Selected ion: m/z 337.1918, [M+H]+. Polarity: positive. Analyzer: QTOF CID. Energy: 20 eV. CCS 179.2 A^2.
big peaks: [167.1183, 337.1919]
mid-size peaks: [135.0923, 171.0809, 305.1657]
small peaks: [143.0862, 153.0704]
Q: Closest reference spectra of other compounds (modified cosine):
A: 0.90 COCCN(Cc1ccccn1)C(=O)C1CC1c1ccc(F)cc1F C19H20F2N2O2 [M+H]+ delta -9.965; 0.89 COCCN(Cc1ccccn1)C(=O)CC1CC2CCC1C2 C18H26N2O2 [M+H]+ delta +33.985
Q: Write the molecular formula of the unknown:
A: C21H24N2O2
Q: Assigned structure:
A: COCCN(Cc1ccccn1)C(=O)C1CC12CCc1ccccc12
